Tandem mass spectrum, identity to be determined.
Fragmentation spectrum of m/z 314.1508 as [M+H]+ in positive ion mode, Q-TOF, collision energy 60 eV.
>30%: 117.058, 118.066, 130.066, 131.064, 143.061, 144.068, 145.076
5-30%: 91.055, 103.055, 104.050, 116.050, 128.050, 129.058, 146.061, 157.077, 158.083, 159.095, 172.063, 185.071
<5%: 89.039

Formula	C17H19N3O3
Smiles	C(C)Cn1ccc2cc(NC(=O)COc3cc(C)on3)ccc21
Name	2-[(5-methyl-1,2-oxazol-3-yl)oxy]-N-(1-propyl-1H-indol-5-yl)acetamide
